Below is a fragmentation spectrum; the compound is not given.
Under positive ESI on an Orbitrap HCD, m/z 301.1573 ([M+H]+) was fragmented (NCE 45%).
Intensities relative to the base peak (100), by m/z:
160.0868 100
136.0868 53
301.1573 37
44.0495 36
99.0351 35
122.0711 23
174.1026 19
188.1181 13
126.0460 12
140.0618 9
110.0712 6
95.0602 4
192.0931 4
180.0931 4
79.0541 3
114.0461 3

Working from [M+H]+: M = 301.1573 - 1.0073 = 300.1500 Da.
16 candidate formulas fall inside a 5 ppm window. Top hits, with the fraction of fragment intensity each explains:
C15H17FN6 +0.5 ppm, 100%
C8H25N6O2PS +1.0 ppm, 66%
C12H18F2N6O -3.3 ppm, 100%
C14H21FN2O4 +5.0 ppm, 24%
Result: C15H17FN6 (+0.5 ppm, RDBE 10). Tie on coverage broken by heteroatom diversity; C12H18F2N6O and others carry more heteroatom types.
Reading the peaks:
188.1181 C11H14N3+, loss of C4H4FN3
174.1026 C10H12N3+, loss of C5H6FN3
160.0868 C9H10N3+, loss of C6H8FN3
140.0618 C6H7FN3+, loss of C9H11N3
136.0868 C7H10N3+, loss of C8H8FN3
126.0460 C5H5FN3+, loss of C10H13N3
122.0711 C6H8N3+, loss of C9H10FN3
99.0351 C4H4FN2+, loss of C11H14N4
44.0495 C2H6N+, loss of C13H12FN5
Fragment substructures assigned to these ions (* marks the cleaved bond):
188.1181 *CC1CN(c2nccc(C)n2)CC1C*
160.0868 *C1CN(c2nccc(C)n2)CC1*
140.0618 *CN(C*)c1ncncc1F
136.0868 *CN(C*)c1nccc(C)n1
The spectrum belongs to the C15H17FN6 compound n1ccc(C)nc1N1CC2CN(c3ncncc3F)CC2C1.
Some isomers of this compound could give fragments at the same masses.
